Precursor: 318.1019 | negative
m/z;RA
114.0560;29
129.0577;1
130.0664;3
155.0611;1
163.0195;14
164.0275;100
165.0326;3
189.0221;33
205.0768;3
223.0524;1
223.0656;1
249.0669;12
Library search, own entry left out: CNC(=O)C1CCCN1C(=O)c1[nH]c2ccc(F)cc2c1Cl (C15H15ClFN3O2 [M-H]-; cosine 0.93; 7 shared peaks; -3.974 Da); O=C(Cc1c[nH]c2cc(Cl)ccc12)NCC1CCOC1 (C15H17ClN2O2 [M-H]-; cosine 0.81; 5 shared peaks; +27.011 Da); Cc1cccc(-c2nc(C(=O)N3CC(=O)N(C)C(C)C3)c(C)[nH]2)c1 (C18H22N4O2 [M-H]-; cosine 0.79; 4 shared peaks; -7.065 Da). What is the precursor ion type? [M-H]-. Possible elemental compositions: C16H18ClN3O2 (+1.3 ppm), C12H11F2N9 (-4.3 ppm), C11H20F3NO4S (+8.3 ppm), C9H17N7O4S (+9.1 ppm); 55 CHNOPSFCl formulas within 10 ppm. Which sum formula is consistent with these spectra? C16H18ClN3O2. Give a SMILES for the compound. CNC(=O)C1CCCN1C(=O)c1[nH]c2ccc(C)cc2c1Cl. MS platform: Bruker timsTOF Pro 2. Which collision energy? 60 eV. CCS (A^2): 175.0.
